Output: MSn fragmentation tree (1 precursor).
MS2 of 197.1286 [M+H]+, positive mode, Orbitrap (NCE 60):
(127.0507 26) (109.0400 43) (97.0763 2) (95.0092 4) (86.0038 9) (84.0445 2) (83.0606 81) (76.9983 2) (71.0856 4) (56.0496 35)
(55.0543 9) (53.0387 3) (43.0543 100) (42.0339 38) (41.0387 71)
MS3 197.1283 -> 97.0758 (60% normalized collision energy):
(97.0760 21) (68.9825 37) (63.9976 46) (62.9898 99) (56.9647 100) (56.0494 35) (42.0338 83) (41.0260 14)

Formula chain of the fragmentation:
C10H17N2O2+ -(C5H8O2)-> C5H9N2+
Assigned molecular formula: C10H16N2O2. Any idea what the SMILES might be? Cc1c(C(=O)O)cnn1C(C)C(C)C.
